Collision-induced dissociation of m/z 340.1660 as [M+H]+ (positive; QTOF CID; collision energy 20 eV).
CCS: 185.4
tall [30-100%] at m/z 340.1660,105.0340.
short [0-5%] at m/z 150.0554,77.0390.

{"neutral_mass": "339.1583", "precursor_ion": "C19H22N3O3+", "diagnostic_ions": "105.0340 = benzoyl, 77.0390 = phenyl", "formula": "C19H21N3O3", "rdbe": "11", "groups": "amide, benzene ring, pyridine, piperazine", "smiles": "CCc1cc(C(=O)N2CCN(C(=O)c3ccccc3)CC2)cc(=O)[nH]1"}
